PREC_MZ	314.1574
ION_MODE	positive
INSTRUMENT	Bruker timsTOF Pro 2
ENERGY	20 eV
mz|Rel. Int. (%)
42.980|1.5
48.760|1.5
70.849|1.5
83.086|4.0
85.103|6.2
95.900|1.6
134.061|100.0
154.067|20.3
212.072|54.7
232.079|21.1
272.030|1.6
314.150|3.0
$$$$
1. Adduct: [M+H]+
2. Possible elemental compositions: C13H22F3NO4 (+0.1 ppm), C16H21F2NO3 (+3.7 ppm), C12H20FN7S (+5.2 ppm), C15H23NO6 (-7.7 ppm), C11H19F4N5O (-7.8 ppm); 27 CHNOPSFCl formulas within 10 ppm
3. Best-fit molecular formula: C16H21F2NO3
4. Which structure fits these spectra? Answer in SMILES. Cc1cccc(OC(F)F)c1NC(=O)COC1CCCCC1
